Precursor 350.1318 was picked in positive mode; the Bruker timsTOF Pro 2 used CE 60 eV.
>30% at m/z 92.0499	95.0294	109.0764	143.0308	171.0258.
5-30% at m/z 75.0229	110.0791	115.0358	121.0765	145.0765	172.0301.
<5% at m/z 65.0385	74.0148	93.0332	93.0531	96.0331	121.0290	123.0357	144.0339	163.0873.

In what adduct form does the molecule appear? [M+H]+
Elemental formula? C17H17F2N3O3
Degree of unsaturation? 10
Please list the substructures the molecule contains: amide; benzene ring; pyridine
Deduced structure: Cc1cccc(NC(=O)CCNC(=O)c2cccc(OC(F)F)c2)n1
